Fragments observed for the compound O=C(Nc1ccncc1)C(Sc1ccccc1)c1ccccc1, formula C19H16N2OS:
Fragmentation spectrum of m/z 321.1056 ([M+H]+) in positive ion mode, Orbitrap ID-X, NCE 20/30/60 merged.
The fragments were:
<mz_array>321.1054 212.0945 183.0918 118.0411 95.0601 94.0523 90.0460 67.0413</mz_array>
<intensity_array>38.5 88.9 19.7 10.3 100.0 32.7 2.5 3.1</intensity_array>
<annotation>"C19H17N2OS+" "C13H12N2O+" "C12H11N2+" "C8H6O+" "C5H7N2+" "C5H6N2+" "C7H6+" ""</annotation>
